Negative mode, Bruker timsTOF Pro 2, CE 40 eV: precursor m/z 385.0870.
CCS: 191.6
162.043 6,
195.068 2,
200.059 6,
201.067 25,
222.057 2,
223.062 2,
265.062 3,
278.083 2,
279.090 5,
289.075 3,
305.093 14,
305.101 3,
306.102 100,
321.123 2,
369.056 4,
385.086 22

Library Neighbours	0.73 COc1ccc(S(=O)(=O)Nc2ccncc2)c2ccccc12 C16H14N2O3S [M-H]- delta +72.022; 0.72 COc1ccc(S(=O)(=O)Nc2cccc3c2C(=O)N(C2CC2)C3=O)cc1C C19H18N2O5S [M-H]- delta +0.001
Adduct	[M-H]-
Formula	C19H18N2O5S
Smiles	COc1ccc(S(=O)(=O)Nc2cccc3c2C(=O)N(C2CC2)C3=O)c(C)c1
Name	N-(2-cyclopropyl-1,3-dioxo-2,3-dihydro-1H-isoindol-4-yl)-4-methoxy-2-methylbenzene-1-sulfonamide
